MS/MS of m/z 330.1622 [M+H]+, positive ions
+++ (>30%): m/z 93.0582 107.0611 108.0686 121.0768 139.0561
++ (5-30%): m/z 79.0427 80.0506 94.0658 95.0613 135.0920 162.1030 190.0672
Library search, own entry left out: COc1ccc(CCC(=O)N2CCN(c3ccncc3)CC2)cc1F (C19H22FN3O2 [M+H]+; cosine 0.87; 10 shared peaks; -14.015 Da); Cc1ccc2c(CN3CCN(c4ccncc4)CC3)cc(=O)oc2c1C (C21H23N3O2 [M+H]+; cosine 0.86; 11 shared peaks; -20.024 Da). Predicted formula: C18H20FN3O2. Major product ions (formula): 190.0672 C11H9FNO+; 162.1030 C9H12N3+; 139.0561 C8H8FO+; 135.0920 C8H11N2+; 108.0686 C6H8N2+. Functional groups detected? amide, methoxy, benzene ring, pyridine, piperazine, aryl fluoride. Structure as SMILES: COc1ccc(CC(=O)N2CCN(c3ccncc3)CC2)cc1F. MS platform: Bruker timsTOF Pro 2. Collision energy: 60 eV. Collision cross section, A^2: 167.2.
